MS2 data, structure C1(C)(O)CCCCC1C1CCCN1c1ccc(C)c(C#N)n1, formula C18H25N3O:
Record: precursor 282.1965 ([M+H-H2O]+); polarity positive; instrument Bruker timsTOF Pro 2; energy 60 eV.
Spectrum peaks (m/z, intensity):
MZ <- c(117.0450, 90.0337, 186.1028, 171.0797, 170.0724, 146.0718, 77.0384, 91.0542, 184.0875, 79.0542, 158.0721, 144.0559, 134.0722, 93.0698, 63.0228, 157.0772)
abundance <- c(100, 34, 27, 21, 14, 13, 13, 10, 9, 9, 8, 7, 5, 4, 4, 4)
ann <- c("C7H5N2+", "C6H4N+", "C11H12N3+", "C10H9N3+", "C10H8N3+", "C8H8N3+", "C6H5+", "C7H7+", "C11H10N3+", "C6H7+", "C9H8N3+", "C8H6N3+", "C7H8N3+", "C7H9+", "C5H3+", "C10H9N2+")
